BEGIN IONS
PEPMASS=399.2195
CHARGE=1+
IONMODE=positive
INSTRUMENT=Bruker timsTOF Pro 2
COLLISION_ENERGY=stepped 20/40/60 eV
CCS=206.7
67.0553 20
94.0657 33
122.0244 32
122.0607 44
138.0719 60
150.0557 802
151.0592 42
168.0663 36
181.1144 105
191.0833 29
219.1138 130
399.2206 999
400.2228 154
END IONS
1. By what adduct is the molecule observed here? [M+H]+
2. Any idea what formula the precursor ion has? C22H28FN4O2+
3. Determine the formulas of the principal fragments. 219.1138 C12H15N2O2+; 181.1144 C10H14FN2+; 150.0557 C8H8NO2+; 138.0719 C8H9FN+; 122.0244 C6H4NO2+; 94.0657 C6H8N+
4. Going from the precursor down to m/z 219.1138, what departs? C10H13FN2
5. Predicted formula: C22H27FN4O2
6. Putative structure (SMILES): O=C(NC1(CN2CCN(c3ccc(F)cc3)CC2)CC1)c1coc(C2CCC2)n1
